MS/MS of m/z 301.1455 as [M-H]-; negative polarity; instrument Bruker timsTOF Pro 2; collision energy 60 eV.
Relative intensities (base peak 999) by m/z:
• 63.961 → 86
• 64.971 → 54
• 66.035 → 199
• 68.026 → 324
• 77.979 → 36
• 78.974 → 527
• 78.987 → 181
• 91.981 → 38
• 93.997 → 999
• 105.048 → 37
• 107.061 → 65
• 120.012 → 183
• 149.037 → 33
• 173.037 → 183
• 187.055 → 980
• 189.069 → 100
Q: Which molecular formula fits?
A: C11H22N6O2S
Q: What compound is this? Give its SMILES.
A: CN(C)C1CN(CCNS(C)(=O)=O)CC1n1ccnn1
